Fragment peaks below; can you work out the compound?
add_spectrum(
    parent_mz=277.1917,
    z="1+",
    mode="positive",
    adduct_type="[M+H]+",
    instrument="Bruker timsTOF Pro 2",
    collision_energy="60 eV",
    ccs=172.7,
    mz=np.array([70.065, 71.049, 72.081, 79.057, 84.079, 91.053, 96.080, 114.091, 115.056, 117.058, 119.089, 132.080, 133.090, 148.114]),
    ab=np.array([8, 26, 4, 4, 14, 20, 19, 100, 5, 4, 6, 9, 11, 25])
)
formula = C16H24N2O2
smiles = CC(C)c1cccc(NC(=O)CN2CCC(O)CC2)c1
name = 2-(4-hydroxypiperidin-1-yl)-N-[3-(propan-2-yl)phenyl]acetamide
